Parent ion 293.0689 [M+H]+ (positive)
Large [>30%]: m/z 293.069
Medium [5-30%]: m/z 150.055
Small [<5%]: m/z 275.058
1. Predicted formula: C14H13ClN2O3
2. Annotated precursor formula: C14H14ClN2O3+
3. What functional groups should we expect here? amide; phenol; benzene ring; pyridine; aryl chloride
4. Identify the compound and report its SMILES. CCc1cc(C(=O)Nc2ccc(Cl)cc2O)cc(=O)[nH]1
5. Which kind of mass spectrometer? Orbitrap ID-X
6. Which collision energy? NCE 20
